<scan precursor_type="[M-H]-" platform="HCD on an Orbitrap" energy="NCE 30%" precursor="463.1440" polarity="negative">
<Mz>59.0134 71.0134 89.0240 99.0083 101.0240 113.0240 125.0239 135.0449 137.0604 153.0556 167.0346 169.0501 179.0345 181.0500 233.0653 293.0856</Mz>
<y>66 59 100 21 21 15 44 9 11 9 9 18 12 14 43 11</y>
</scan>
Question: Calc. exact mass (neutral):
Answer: 464.1530
Question: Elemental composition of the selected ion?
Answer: C19H27O13-
Question: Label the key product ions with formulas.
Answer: 89.0240 C3H5O3-, 71.0134 C3H3O2-, 59.0134 C2H3O2-
Question: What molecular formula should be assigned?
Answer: C19H28O13
Question: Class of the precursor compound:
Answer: Carbohydrates and carbohydrate conjugates
Question: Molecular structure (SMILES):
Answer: COc1cc(OC2OC(COC3OCC(O)(CO)C3O)C(O)C(O)C2O)cc(OC)c1O
